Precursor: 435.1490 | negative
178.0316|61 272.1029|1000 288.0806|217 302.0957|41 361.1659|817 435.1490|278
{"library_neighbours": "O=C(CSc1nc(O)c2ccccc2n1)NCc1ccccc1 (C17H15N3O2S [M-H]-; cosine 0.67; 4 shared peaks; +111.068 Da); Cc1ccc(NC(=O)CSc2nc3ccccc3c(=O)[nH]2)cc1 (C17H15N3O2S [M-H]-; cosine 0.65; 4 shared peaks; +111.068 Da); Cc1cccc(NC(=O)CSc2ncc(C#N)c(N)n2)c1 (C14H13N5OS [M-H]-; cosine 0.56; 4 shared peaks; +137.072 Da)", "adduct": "[M-H]-", "formula": "C23H24N4O3S", "smiles": "Cc1ccc(NC(=O)c2cnc(SCC(=O)NCc3ccccc3)n(C)c2=O)cc1C", "instrument": "Orbitrap ID-X", "collision_energy": "NCE 20"}
